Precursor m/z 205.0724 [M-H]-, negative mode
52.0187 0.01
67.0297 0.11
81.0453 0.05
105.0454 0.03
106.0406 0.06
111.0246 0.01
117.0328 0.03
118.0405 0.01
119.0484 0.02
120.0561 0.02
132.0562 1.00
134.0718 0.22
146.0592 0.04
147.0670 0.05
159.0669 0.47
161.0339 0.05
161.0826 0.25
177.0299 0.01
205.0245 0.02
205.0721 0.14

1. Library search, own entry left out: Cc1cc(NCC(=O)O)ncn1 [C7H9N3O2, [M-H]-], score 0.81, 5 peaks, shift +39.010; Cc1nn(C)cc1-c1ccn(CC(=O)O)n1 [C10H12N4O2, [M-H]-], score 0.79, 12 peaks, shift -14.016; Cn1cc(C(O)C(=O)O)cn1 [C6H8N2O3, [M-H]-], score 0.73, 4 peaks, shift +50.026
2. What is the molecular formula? C9H10N4O2
3. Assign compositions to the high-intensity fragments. 161.0826 C8H9N4-; 159.0669 C8H7N4-; 132.0562 C7H6N3-
4. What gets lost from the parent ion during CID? CO2 (carbon dioxide) to 161.0826, CH2O2 (formic acid (or H2O + CO)) to 159.0669
5. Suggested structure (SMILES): Cn1cc(-c2ccn(CC(=O)O)n2)cn1
6. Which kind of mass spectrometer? Orbitrap ID-X
7. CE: NCE 20
